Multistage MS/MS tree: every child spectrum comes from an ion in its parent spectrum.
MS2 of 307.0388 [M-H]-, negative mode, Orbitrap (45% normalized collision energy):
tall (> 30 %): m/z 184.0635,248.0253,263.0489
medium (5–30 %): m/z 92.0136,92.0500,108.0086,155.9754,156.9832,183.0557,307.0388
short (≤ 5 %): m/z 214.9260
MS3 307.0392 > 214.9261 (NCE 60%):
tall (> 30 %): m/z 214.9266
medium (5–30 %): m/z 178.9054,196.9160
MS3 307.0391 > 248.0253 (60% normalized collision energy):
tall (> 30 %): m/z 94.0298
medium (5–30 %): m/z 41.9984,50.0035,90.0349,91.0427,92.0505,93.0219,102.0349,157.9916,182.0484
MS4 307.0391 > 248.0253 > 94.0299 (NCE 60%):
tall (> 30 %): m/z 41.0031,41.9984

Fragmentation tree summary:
C13H11N2O5S- -(C2H3O2)-> C11H8N2O3S- -(C6H4NO2S)-> C5H4NO-
FORMULA: C13H12N2O5S
SMILES: COc1ccc(S(=O)(=O)Nc2ccc(C(=O)O)cc2)cn1
